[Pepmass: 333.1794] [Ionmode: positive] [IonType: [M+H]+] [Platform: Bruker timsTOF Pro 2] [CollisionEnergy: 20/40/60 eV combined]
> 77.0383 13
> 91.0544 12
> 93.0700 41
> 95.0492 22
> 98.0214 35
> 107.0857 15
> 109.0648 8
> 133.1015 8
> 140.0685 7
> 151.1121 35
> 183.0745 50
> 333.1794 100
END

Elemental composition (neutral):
C16H23F3N2O2
Structure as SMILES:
O=C(NC(C1CC1)C(F)(F)F)NC12CC3CC(CC(O)(C3)C1)C2
